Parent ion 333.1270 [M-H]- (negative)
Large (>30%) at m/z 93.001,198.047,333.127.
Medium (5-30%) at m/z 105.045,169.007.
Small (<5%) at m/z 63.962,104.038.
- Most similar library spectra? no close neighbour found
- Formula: C17H22N2O3S
- Compute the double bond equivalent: 8
- SMILES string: CCS(=O)(=O)Nc1ccc(NCc2ccc(C)c(OC)c2)cc1
- Instrument: Bruker timsTOF Pro 2
- Which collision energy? stepped 20/40/60 eV
- Collision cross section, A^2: 192.6
